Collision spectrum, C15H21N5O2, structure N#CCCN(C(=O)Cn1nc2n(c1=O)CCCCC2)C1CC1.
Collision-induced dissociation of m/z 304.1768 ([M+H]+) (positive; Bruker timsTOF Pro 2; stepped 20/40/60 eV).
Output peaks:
69.0701 (2) [C5H9+] / 96.0814 (25) [C6H10N+] / 166.0983 (100) [C8H12N3O+] / 194.0931 (5) [C9H12N3O2+] / 304.1769 (34) [C15H22N5O2+]
Collision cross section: 166.5
